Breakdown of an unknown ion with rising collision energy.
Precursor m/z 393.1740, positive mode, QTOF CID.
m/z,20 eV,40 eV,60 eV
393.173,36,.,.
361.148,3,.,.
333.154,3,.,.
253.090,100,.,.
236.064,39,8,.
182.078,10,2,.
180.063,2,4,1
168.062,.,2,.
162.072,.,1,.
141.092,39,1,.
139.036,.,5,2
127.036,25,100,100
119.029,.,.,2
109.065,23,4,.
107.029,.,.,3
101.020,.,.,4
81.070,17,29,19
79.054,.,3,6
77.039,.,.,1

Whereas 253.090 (C11H11F2N4O+) is the most intense fragment under gentle conditions, 127.036 (C7H5F2+) prevails under harsh ones.
Which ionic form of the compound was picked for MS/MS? [M+H]+
What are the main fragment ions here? 253.090 C11H11F2N4O+; 236.064 C11H8F2N3O+; 141.092 C8H13O2+; 127.036 C7H5F2+; 109.065 C7H9O+; 81.070 C6H9+
Identify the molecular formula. C19H22F2N4O3
Structure, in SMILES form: COC(=O)C1CCC(NC(=O)c2nnn(Cc3ccc(F)cc3F)c2C)CC1
